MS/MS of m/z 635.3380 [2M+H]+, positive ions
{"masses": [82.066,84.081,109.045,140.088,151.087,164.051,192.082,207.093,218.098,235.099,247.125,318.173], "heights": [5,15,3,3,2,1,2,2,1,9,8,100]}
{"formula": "C16H20FN5O", "fragments": "235.099 C11H12FN4O+, 84.081 C5H10N+, 82.066 C5H8N+", "groups": "amide; secondary amine; benzene ring; piperidine; aryl fluoride", "smiles": "C1CC(n2cc(C(=O)N(C)Cc3ccccc3F)nn2)CCN1", "instrument": "Bruker timsTOF Pro 2", "collision_energy": "20/40/60 eV combined", "ccs": "260.8"}
